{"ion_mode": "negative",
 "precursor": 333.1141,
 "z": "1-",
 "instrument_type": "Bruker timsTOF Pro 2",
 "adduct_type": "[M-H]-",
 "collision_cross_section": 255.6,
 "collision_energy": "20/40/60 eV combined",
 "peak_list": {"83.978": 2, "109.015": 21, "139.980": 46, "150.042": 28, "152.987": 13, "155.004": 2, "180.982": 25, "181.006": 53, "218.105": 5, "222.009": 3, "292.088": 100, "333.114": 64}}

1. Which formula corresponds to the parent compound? C14H18N6O2S
2. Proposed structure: Cc1nn2c(SCC(=O)NC(C3CC3)C3CC3)nnc2nc1O
3. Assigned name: N-(dicyclopropylmethyl)-2-({7-hydroxy-6-methyl-[1,2,4]triazolo[4,3-b][1,2,4]triazin-3-yl}sulfanyl)acetamide
